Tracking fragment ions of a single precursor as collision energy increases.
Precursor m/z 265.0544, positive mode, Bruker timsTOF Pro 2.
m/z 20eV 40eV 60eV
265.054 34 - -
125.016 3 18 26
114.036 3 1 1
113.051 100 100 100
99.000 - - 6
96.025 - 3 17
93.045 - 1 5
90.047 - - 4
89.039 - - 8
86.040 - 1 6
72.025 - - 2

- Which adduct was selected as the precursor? [M+H]+
- What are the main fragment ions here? 113.051 C5H6FN2+; 96.025 C5H3FN+
- What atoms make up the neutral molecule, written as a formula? C13H10ClFN2O
- Suggested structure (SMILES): O=C(Cc1cccc(Cl)c1)Nc1ccncc1F
